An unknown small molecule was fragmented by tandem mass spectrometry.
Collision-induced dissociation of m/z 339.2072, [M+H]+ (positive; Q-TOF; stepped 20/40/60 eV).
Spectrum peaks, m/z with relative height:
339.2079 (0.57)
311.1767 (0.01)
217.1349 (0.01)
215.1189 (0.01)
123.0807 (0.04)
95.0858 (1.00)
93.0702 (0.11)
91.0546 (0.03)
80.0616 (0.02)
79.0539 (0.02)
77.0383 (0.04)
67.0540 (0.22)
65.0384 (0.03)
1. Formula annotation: C21H26N2O2
2. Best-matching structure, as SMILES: C=CCC1(C(=O)N2CCC(c3nc4cccc(C)c4o3)CC2)CCC1
